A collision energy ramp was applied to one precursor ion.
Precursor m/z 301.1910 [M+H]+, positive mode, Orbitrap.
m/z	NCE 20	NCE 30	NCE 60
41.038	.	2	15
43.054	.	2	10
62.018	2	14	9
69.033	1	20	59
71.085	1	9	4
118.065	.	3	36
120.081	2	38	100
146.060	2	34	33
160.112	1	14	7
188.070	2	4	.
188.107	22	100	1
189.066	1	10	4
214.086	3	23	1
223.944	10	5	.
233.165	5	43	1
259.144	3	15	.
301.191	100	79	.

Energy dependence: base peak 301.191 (C18H25N2O2+) at low CE -> 120.081 (C8H10N+) at high CE.
1. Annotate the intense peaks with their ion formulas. 259.144 C15H19N2O2+, 233.165 C14H21N2O+, 214.086 C13H12NO2+, 189.066 C10H9N2O2+, 188.107 C12H14NO+, 160.112 C11H14N+, 146.060 C9H8NO+, 120.081 C8H10N+
2. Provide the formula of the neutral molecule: C18H24N2O2
3. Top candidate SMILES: CC(C)CCNC(=O)c1cccc2c1CCN2C(=O)C1CC1
4. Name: 1-CYCLOPROPANECARBONYL-N-(3-METHYLBUTYL)-2,3-DIHYDRO-1H-INDOLE-4-CARBOXAMIDE
